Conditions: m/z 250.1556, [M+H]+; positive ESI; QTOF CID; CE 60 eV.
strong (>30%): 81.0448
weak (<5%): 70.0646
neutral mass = 249.1477
candidate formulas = C10H20FN3O3 (-2.2 ppm), C13H19N3O2 (+2.4 ppm), C11H24NO3P (-4.2 ppm), C8H20ClN7 (+5.8 ppm); 5 CHNOPSFCl formulas within 10 ppm
formula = C13H19N3O2
groups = imide; pyrazole
smiles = CC(C)n1ccc(CN2C(=O)CC(C)(C)C2=O)n1
